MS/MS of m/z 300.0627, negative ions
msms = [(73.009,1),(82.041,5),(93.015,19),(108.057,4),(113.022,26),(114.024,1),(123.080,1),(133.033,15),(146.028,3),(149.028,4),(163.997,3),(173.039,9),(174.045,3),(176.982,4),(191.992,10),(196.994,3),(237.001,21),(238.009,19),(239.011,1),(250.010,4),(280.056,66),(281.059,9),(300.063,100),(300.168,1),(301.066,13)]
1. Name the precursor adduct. [M-H]-
2. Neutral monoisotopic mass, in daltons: 301.0697
3. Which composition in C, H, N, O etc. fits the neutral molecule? C12H13F2N3O2S
4. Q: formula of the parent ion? C12H12F2N3O2S-
5. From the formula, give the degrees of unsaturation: 7
6. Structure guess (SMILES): CC(C)n1nccc1NS(=O)(=O)c1ccc(F)cc1F
7. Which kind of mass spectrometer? Bruker timsTOF Pro 2
8. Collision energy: 20/40/60 eV combined
9. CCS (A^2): 161.2
